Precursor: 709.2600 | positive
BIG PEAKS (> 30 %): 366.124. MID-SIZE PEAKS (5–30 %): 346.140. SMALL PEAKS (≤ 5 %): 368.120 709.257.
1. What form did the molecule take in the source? [2M+Na]+
2. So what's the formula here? C17H23ClFNO3
3. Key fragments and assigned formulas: 366.124 C17H23ClFNNaO3+
4. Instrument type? Bruker timsTOF Pro 2
5. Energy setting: 20 eV
6. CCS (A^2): 252.2
